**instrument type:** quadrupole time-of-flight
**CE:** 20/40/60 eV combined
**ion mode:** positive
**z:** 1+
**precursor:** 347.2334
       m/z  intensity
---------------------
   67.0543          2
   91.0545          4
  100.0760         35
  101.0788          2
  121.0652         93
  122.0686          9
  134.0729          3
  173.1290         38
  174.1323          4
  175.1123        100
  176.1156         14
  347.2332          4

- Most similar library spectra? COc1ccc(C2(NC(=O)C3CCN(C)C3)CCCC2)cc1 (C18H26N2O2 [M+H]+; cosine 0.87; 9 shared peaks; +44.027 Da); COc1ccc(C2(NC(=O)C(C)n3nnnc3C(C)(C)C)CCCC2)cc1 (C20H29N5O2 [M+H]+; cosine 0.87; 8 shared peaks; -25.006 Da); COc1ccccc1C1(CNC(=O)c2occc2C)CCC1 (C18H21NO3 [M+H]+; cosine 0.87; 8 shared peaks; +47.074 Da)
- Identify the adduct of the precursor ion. [M+H]+
- Molecular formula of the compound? C20H30N2O3
- Do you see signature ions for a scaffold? 100.0760 = methylene-morpholinium
- Please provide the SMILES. COc1ccc(C2(NC(=O)C(C)CN3CCOCC3)CCCC2)cc1
